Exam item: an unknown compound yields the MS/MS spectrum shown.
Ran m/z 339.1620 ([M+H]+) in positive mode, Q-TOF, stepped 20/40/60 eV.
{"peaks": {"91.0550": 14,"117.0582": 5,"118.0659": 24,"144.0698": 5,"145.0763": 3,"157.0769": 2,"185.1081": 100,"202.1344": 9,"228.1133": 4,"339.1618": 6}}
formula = C19H19FN4O
smiles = c1ccccc1-c1c[nH]c(C(CC)NC(=O)Nc2ccc(F)cc2)n1
name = 1-(4-fluorophenyl)-3-[1-(4-phenyl-1H-imidazol-2-yl)propyl]urea
